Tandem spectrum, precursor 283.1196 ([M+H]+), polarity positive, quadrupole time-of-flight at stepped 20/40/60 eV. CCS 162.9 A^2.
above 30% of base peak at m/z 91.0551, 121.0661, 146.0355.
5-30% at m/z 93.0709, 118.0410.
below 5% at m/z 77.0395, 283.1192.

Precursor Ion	C15H15N4O2+
Fragments	146.0355 C7H4N3O+; 121.0661 C8H9O+; 91.0551 C7H7+
Formula	C15H14N4O2
Rdbe	11
Smiles	c1cccc(OC)c1CNC(=O)c1cnn2cccnc12
Name	N-[(2-methoxyphenyl)methyl]pyrazolo[1,5-a]pyrimidine-3-carboxamide
